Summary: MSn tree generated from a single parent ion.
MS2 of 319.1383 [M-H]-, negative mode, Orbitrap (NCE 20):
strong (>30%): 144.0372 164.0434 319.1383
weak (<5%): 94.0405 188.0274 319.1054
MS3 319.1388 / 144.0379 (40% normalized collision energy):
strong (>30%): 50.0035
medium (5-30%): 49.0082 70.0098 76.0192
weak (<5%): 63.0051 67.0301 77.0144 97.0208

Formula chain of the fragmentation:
C13H18F3N4O2-, minus C8H14FNO2 gives C5H4F2N3-
{"formula": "C13H19F3N4O2", "smiles": "CC1(C)CC(NC(=O)Nc2cnn(CC(F)(F)F)c2)CCO1"}
